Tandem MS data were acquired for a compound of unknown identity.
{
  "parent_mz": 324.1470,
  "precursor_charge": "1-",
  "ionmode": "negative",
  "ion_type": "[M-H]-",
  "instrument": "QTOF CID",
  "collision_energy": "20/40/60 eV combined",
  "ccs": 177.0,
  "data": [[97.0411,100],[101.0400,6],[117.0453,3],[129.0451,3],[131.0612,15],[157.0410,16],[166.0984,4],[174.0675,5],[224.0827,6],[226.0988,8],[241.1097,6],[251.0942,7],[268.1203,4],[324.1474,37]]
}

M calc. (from [M-H]-): 324.1470 + 1.0073 = 325.1543 Da
Tolerance 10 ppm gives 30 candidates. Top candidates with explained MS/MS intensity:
C9H21ClFN9O +0.4 ppm, 85%
C17H19N5O2 +1.2 ppm, 100%
C14H20FN5O3 -2.3 ppm, 94%
C15H24N3O3P -3.8 ppm, 92%
Best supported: C17H19N5O2, mass error +1.2 ppm, RDBE 11.
Reading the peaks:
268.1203 C14H14N5O-, loss of C3H4O
226.0988 C13H12N3O-, loss of C4H6N2O
174.0675 C9H8N3O-, loss of C8H10N2O
166.0984 C8H12N3O-, loss of C9H6N2O
157.0410 C9H5N2O-, loss of C8H13N3O
131.0612 C8H7N2-, loss of C9H11N3O2
97.0411 C4H5N2O-, loss of C13H13N3O
The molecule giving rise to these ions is CCc1nc(C2CCCN2C(=O)Cc2n[nH]c3ccccc23)no1 (C17H19N5O2).
